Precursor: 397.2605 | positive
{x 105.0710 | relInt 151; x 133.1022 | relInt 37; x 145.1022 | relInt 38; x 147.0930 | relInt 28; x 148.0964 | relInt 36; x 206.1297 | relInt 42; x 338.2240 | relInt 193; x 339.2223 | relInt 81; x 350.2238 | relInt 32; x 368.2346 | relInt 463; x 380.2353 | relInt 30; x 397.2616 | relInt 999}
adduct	[M+H]+
neutral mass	396.2525
formula	C23H32N4O2
fragments	368.2346 C22H30N3O2+, 338.2240 C21H28N3O+, 105.0710 C8H9+
smiles	Cc1ccccc1CC(C)N(C)C(=O)Cn1cnc2c1CCNC21CCOCC1
instrument	Bruker timsTOF Pro 2
collision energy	stepped 20/40/60 eV
ccs	198.4
